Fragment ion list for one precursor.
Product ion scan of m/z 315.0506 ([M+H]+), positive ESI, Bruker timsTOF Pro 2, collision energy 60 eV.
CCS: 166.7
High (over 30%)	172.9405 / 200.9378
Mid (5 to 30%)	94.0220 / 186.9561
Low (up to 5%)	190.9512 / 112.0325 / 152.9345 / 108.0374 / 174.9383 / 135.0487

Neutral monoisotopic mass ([M+H]+): 315.0506 - 1.0073 = 314.0433 Da
Elemental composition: C13H16BrFN2O, +1.0 ppm, RDBE 6.
Given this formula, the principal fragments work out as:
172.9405 C6H3BrF+, loss of C7H14N2O
94.0220 C6H3F+, loss of C7H14BrN2O
This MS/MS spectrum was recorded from N1(C(=O)c2cc(F)cc(Br)c2)CCCC1CNC, which has the formula C13H16BrFN2O.
